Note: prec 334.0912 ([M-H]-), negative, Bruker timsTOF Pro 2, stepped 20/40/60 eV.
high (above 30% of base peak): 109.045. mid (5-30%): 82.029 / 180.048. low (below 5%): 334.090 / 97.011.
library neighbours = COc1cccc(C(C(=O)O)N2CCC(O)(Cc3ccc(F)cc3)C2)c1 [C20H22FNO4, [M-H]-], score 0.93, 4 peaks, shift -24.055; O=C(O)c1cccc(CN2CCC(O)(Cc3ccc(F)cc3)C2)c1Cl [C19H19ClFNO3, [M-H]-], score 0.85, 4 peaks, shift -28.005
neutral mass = 335.0991
formula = C17H18FNO3S
precursor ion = C17H17FNO3S-
fragments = 180.048 C9H10NOS-, 109.045 C7H6F-, 82.029 C4H4NO-
smiles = O=C(O)c1sccc1CN1CCC(O)(Cc2ccc(F)cc2)C1
